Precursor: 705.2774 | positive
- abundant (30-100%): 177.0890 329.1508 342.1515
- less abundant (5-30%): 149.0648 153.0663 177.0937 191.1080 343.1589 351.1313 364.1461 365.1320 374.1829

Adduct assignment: [2M+Na]+. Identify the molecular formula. C20H20FNO3. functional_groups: carboxylic acid; amide; benzene ring; aryl fluoride. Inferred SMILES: O=C(O)Cc1cccc(C(=O)N(Cc2ccccc2F)C2CCC2)c1. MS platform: Bruker timsTOF Pro 2. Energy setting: stepped 20/40/60 eV. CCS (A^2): 252.3.
